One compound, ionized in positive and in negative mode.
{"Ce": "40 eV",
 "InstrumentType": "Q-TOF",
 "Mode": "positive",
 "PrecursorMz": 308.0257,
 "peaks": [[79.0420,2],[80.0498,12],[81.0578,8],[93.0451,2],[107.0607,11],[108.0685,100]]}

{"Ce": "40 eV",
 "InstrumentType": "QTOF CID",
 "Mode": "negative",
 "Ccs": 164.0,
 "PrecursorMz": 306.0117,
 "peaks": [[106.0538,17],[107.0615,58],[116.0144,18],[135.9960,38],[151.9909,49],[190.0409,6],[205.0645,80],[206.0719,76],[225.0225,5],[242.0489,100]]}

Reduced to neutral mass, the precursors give 307.0184 from 308.0257 as [M+H]+, 307.0190 from 306.0117 as [M-H]-.
Q: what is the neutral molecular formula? C13H10ClN3O2S
Assigned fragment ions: from the [M+H]+ precursor, 108.0685 C6H8N2+, 107.0607 C6H7N2+, 80.0498 C5H6N+
Annotated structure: Cc1cnccc1NS(=O)(=O)c1ccc(C#N)c(Cl)c1
Name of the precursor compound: 3-chloro-4-cyano-N-(3-methylpyridin-4-yl)benzene-1-sulfonamide
